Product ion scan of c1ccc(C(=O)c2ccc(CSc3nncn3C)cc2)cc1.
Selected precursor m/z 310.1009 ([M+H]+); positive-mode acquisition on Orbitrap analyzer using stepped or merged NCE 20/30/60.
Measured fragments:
Dominant	167.0854 195.0803
Intermediate	152.0617 165.0697 310.1001
Minor	166.0775
